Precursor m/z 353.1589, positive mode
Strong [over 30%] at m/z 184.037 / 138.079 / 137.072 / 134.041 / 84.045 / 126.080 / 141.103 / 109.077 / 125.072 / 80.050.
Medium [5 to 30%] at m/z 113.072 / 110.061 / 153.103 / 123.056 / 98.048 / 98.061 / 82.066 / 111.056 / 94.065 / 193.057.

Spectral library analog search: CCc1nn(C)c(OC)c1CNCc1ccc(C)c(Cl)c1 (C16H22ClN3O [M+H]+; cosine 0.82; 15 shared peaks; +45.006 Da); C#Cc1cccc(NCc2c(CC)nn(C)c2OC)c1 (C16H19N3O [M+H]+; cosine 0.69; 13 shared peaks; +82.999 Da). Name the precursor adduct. [M+H]+. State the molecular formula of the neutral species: C17H19F3N4O. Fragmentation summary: 184.037 C9H5F3N+, 141.103 C7H13N2O+, 138.079 C7H10N2O+, 137.072 C7H9N2O+, 126.080 C6H10N2O+, 125.072 C6H9N2O+, 113.072 C5H9N2O+, 110.061 C6H8NO+. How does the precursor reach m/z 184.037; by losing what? C8H15N3O. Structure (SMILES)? CCc1nn(C)c(OC)c1CNCc1ccc(C#N)cc1C(F)(F)F. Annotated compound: 4-({[(3-ethyl-5-methoxy-1-methyl-1H-pyrazol-4-yl)methyl]amino}methyl)-3-(trifluoromethyl)benzonitrile. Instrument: Bruker timsTOF Pro 2. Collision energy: 60 eV. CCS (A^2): 180.9.
